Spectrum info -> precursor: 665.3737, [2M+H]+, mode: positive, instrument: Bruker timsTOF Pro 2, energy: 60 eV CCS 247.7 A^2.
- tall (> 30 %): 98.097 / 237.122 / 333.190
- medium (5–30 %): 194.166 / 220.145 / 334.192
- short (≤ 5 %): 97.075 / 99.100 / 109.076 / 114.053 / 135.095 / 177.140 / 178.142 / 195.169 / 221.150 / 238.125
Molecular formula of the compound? C15H23F3N4O. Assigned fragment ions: 333.190 C15H24F3N4O+; 194.166 C11H20N3+; 109.076 C6H9N2+; 98.097 C6H12N+. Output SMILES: Cc1n[nH]c(C)c1C1CCCCCN1C(=O)NCCC(F)(F)F.
